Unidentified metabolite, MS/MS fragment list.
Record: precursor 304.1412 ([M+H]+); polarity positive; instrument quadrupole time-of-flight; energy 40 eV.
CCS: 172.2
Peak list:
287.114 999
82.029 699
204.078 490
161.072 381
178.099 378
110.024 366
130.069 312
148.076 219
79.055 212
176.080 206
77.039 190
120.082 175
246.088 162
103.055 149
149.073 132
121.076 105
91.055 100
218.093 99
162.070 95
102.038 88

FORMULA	C14H17N5O3
SMILES	Cc1cc(C(=O)N2CCCC(c3cc(C(N)=O)[nH]n3)C2)on1
NAME	3-[1-(3-methyl-1,2-oxazole-5-carbonyl)piperidin-3-yl]-1H-pyrazole-5-carboxamide
